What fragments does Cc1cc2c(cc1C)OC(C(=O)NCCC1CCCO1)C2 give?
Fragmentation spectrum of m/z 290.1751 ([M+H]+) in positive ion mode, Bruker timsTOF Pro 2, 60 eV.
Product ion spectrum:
119.086 | 1000 (C9H11+); 91.055 | 454 (C7H7+); 79.055 | 141 (C6H7+); 117.071 | 135 (C9H9+); 77.039 | 115 (C6H5+); 104.062 | 111 (C8H8+); 103.055 | 97 (C8H7+); 147.081 | 94 (C10H11O+); 81.070 | 66 (C6H9+); 115.055 | 61 (C9H7+); 132.057 | 42 (C9H8O+); 93.070 | 37 (C7H9+); 131.050 | 21 (C9H7O+)
